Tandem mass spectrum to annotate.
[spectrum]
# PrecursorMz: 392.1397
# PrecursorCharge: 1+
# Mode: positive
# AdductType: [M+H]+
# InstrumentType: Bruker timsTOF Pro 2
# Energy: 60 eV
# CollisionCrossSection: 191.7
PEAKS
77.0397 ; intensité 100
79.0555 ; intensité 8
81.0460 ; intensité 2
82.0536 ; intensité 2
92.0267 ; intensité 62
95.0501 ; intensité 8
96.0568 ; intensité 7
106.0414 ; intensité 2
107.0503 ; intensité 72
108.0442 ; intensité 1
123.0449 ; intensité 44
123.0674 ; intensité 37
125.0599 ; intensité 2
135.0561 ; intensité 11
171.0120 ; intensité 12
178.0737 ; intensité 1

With [M+H]+ as the ion type, we get M = 392.1397 - 1.0073 = 391.1324.
Elemental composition C17H21N5O4S (+2.6 ppm, RDBE 10), picked from 125 formulas within 10 ppm.
Main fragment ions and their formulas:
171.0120 C7H7O3S+, loss of C10H15N5O
123.0674 C5H7N4+, loss of C12H15NO4S
107.0503 C7H7O+, loss of C10H15N5O3S
95.0501 C6H7O+, loss of C11H15N5O3S
77.0397 C6H5+, loss of C11H17N5O4S; phenyl
Fragment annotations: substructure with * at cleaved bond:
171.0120 *S(=O)(=O)c1ccc(OC)cc1
107.0503 *c1ccc(OC)cc1
95.0501 *Oc1ccc(*)cc1
77.0397 *c1ccc(*)cc1
Everything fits COc1ccc(S(=O)(=O)NC(c2nc(-c3ccn(C)n3)no2)C(C)C)cc1, a C17H21N5O4S molecule.
